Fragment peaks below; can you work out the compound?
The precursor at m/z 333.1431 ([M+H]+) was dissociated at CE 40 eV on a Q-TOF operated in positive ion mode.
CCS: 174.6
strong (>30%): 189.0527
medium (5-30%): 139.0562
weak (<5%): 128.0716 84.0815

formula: C15H19F3N2O3
smiles: CCC1(O)CN(C(=O)NC(c2ccc(OC)cc2)C(F)(F)F)C1
name: 3-ethyl-3-hydroxy-N-[2,2,2-trifluoro-1-(4-methoxyphenyl)ethyl]azetidine-1-carboxamide
